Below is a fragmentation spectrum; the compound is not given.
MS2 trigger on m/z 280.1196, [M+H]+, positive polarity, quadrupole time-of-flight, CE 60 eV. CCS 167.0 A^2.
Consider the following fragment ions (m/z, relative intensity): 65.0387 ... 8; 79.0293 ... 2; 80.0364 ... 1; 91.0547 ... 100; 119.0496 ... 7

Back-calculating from [M+H]+, 280.1196 - 1.0073 yields a neutral mass of 279.1123 Da.
20 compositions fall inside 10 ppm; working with C15H13N5O (+1.1 ppm; RDBE 12).
Observed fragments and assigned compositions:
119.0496 C8H7O+, loss of C7H7N5
91.0547 C7H7+, loss of C8H7N5O
Substructure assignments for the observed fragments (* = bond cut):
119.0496 *C(=O)c1ccccc1C
91.0547 *c1ccccc1C
Note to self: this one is Cc1ccccc1C(=O)Nc1cnn(-c2ncccn2)c1, C15H13N5O.
